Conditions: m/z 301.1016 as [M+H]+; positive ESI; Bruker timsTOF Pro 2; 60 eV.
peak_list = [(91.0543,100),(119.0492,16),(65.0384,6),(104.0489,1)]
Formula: C16H16N2O2S
Groups: amide; benzene ring; thiophene
Smiles: Cc1ccccc1C(=O)Nc1sc2c(c1C(N)=O)CCC2
